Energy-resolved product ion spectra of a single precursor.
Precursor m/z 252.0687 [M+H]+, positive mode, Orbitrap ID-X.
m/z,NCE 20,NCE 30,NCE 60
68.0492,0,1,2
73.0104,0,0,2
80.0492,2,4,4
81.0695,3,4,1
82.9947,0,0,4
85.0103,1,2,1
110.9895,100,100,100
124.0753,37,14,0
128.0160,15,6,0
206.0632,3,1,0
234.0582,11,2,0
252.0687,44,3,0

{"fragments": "234.0582 C12H12NO2S+; 128.0160 C5H6NOS+; 124.0753 C7H10NO+; 110.9895 C5H3OS+", "formula": "C12H13NO3S", "smiles": "O=C(O)C1CC2CCC1N2C(=O)c1ccsc1"}
